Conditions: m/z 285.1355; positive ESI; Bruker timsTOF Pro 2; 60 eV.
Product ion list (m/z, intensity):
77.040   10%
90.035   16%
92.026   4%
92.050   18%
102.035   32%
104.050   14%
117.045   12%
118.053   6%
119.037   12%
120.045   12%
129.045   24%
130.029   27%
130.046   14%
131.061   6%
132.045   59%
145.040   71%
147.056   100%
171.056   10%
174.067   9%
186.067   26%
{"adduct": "[M+H]+", "neutral_mass": "284.1273", "precursor_ion": "C15H17N4O2+", "fragments": "147.056 C8H7N2O+, 145.040 C8H5N2O+, 130.029 C8H4NO+", "diagnostic_ions": "77.040 = phenyl", "formula": "C15H16N4O2", "rdbe": "10", "groups": "benzene ring, pyrimidine", "smiles": "CCCCc1nc(Cn2cnc3ccccc3c2=O)no1", "name": "3-[(5-butyl-1,2,4-oxadiazol-3-yl)methyl]-3,4-dihydroquinazolin-4-one"}
